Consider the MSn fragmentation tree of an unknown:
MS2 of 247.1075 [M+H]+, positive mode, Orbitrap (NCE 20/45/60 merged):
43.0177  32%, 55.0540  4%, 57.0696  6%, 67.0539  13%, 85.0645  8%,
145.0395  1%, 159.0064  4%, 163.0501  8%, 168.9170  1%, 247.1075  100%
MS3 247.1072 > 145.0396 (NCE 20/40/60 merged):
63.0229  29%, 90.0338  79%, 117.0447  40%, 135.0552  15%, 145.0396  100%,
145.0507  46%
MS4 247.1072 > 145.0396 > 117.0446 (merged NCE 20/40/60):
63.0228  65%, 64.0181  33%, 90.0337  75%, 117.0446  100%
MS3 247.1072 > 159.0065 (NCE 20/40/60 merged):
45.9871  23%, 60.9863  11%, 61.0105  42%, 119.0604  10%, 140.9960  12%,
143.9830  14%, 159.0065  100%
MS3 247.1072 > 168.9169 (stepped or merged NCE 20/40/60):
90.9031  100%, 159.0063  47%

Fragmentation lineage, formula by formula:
C13H15N2O3+ -(C5H10O2)-> C8H5N2O+ -(CO)-> C7H5N2+
FORMULA: C13H14N2O3
SMILES: O=C(O)c1ccc2c(c1)ncn2CC1CCCO1
